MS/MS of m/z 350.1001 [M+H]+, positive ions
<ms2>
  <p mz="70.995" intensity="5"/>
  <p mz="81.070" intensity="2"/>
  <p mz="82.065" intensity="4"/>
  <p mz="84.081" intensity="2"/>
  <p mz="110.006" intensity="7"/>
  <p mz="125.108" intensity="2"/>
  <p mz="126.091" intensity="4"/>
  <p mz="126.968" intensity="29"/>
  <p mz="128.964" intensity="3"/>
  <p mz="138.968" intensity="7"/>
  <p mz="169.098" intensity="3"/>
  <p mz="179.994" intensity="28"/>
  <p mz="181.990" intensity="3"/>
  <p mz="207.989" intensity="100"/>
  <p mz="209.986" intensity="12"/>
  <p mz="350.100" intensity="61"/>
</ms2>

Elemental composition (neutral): C16H19N3O2S2. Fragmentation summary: 207.989 C9H6NOS2+; 179.994 C8H6NS2+; 169.098 C8H13N2O2+; 126.091 C7H12NO+; 110.006 C5H4NS+; 82.065 C5H8N+. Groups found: amide, piperidine, thiophene, thiazole. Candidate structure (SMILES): Cc1nc(-c2cccs2)sc1C(=O)N1CCC(CC(N)=O)CC1. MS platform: Bruker timsTOF Pro 2. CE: stepped 20/40/60 eV. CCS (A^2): 185.4.
